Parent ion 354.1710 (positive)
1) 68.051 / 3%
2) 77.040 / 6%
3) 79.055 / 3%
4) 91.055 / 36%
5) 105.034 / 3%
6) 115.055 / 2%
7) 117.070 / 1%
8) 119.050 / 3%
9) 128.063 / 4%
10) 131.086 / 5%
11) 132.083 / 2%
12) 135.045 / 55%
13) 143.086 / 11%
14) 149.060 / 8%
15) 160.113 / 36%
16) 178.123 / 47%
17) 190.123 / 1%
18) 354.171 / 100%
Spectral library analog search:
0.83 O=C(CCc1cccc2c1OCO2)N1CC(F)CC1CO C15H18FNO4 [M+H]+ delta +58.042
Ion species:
[M+H]+
Neutral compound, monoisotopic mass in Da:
353.1627
Which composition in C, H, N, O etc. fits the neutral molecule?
C21H23NO4
Which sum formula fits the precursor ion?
C21H24NO4+
What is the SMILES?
O=C(CCc1cccc2c1OCO2)N1CCC(CO)(c2ccccc2)C1
Title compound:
3-(1,3-dioxaindan-4-yl)-1-[3-(hydroxymethyl)-3-phenylpyrrolidin-1-yl]propan-1-one
Which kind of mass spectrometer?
Bruker timsTOF Pro 2
Energy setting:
20/40/60 eV combined
CCS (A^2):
184.0
